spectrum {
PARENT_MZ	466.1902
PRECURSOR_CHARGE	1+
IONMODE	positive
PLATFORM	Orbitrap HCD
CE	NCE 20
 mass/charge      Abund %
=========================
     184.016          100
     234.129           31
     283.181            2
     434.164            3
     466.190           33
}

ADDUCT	[M+H]+
CANDIDATE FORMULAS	C23H29ClFN3O4 (-0.3 ppm), C19H34Cl2N5O2P (+0.4 ppm), C25H28N3O4P (+2.5 ppm), C14H28ClF4N9S (+3.5 ppm), C21H25F6N3O2 (-4.7 ppm); 107 CHNOPSFCl formulas within 5 ppm
FORMULA	C23H29ClFN3O4
RDBE	10
CLASS	Benzoic acids and derivatives
GROUPS	amide, methoxy, tertiary amine, aniline nitrogen, benzene ring, piperidine, aryl fluoride
SMILES	COc1cc(N)c(Cl)cc1C(=O)NC1CCN(CCCOc2ccc(F)cc2)CC1OC
NAME	cisapride
